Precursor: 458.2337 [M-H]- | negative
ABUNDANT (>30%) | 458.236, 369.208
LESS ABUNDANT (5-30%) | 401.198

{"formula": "C29H33NO4", "fragments": "401.198 C26H27NO3-", "class": "Terphenyls", "smiles": "CC(C)(C)c1cc(-c2cc(-c3ccc(C(=O)O)cc3)ccc2OCCO)ccc1N1CCCC1", "name": "Trifarotene", "instrument": "Orbitrap ID-X", "collision_energy": "NCE 20/45/60 merged"}
